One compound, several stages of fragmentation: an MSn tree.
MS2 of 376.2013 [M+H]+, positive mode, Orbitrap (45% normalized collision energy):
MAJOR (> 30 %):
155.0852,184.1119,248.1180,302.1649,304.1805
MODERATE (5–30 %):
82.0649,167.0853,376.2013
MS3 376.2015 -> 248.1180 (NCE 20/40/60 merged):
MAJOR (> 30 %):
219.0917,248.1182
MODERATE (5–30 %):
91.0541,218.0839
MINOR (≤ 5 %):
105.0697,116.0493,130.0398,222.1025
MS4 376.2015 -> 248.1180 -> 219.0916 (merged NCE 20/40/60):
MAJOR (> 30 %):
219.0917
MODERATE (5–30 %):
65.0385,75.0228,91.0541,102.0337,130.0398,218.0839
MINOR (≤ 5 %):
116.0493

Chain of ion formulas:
C23H26N3O2+ -(C7H12O2)-> C16H14N3+ -(CH3N)-> C15H11N2+
{"formula": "C23H25N3O2", "smiles": "CCOC(=O)c1nc(N2CCC(Cc3ccccc3)CC2)c2ccccc2n1"}
